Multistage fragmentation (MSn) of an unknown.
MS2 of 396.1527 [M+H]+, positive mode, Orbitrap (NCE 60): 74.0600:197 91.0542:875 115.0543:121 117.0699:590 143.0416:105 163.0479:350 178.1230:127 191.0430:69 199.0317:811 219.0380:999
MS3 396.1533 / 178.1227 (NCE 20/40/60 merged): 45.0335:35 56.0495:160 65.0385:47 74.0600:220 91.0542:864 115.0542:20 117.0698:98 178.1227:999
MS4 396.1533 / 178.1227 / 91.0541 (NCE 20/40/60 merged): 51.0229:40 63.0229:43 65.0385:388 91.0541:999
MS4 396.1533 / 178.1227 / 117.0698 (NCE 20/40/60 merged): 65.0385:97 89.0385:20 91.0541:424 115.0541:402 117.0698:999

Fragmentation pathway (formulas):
C19H21F3N3O3+, minus C8H5F3N2O2 gives C11H16NO+, minus C4H9NO gives C7H7+
C19H21F3N3O3+, minus C8H5F3N2O2 gives C11H16NO+, minus C2H7NO gives C9H9+
1. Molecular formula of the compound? C19H20F3N3O3
2. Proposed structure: O=C(Nc1cccn(CC(F)(F)F)c1=O)N1CCOC(Cc2ccccc2)C1
